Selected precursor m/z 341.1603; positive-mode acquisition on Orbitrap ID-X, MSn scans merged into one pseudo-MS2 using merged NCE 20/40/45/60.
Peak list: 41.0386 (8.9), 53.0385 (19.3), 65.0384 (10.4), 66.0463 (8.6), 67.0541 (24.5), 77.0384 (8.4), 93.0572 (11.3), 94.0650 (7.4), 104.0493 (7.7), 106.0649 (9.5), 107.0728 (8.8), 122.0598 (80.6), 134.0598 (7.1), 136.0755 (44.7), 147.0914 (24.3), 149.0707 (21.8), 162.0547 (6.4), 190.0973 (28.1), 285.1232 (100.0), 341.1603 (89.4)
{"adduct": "[M+H]+", "formula": "C18H20N4O3", "smiles": "COc1ccc(NC(=O)Cn2c(C)cc(-c3nnc(C)o3)c2C)cc1"}
